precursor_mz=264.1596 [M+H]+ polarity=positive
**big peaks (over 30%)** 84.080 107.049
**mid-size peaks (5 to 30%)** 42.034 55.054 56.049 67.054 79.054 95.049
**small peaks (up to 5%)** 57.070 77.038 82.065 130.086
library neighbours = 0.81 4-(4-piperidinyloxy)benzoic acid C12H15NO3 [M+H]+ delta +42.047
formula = C15H21NO3
diagnostic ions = 77.038 = phenyl; 57.070 = butyl cation
smiles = CCOC(=O)CN1Cc2ccccc2OC(C)(C)C1
instrument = Orbitrap ID-X
collision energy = 60% (normalized)
